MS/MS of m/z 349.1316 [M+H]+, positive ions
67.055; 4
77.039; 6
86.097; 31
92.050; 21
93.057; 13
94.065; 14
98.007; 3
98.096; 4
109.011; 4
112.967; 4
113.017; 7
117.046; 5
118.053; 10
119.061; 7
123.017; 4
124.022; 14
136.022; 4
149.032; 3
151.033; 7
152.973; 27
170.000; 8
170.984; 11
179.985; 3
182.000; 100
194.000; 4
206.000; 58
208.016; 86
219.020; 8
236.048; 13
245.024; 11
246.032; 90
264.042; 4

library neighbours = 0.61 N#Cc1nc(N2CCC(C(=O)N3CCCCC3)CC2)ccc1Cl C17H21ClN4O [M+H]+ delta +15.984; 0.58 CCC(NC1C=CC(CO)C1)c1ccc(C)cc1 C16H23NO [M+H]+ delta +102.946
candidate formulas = C14H19F3N4OS (+3.3 ppm), C10H19F3N4O6 (-3.9 ppm), C21H17FN2O2 (-8.9 ppm), C13H17N8O2P (+8.9 ppm); 88 CHNOPSFCl formulas within 10 ppm
formula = C14H19F3N4OS
fragments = 246.032 C9H7F3N3S+; 208.016 C6H5F3N3S+; 206.000 C6H3F3N3S+; 182.000 C4H3F3N3S+; 152.973 C3F3N2S+; 94.065 C6H8N+; 92.050 C6H6N+; 86.097 C5H12N+
groups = amide, piperidine, trifluoromethyl
smiles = C1CN(c2nnc(C(F)(F)F)s2)CCC1C(=O)N1CCCCC1
instrument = Bruker timsTOF Pro 2
collision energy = 60 eV
ccs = 174.6
